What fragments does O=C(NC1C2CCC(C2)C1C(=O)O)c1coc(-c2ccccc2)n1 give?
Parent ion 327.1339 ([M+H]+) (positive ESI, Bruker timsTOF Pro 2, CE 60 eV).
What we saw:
tall [over 30%]: m/z 93.0342 [C6H5O+] 116.0505 [C8H6N+]
medium [5 to 30%]: m/z 65.0391 [C5H5+] 77.0389 [C6H5+] 89.0390 [C7H5+] 91.0549 [C7H7+] 121.0655 [C8H9O+] 144.0455 [C9H6NO+]
Collision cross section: 178.2
